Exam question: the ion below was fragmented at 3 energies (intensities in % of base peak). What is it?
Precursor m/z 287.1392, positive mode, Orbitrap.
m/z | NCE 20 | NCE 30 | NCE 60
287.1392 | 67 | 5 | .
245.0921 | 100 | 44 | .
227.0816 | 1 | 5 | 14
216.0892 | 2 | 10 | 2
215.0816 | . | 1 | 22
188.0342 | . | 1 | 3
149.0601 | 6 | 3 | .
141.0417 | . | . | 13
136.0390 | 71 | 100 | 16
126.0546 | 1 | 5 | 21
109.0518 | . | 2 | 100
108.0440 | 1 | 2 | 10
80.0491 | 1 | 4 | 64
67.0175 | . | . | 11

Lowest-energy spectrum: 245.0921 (C13H13N2O3+) on top. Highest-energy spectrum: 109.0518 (C6H7NO+) on top.
What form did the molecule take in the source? [M+H]+
Top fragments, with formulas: 245.0921 C13H13N2O3+; 227.0816 C13H11N2O2+; 216.0892 C12H12N2O2+; 215.0816 C12H11N2O2+; 136.0390 C7H6NO2+; 109.0518 C6H7NO+; 80.0491 C5H6N+
What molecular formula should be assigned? C16H18N2O3
Name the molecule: 1-methyl-2-oxo-N-[2-(propan-2-yloxy)phenyl]-1,2-dihydropyridine-4-carboxamide
Structure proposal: CC(C)Oc1ccccc1NC(=O)c1ccn(C)c(=O)c1
